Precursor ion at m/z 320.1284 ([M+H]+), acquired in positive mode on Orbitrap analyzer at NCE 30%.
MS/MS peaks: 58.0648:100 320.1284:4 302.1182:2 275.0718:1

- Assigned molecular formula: C15H20F3NOS
- Resolved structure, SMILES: CN(C)CC1CSCCC1(O)c1ccc(C(F)(F)F)cc1
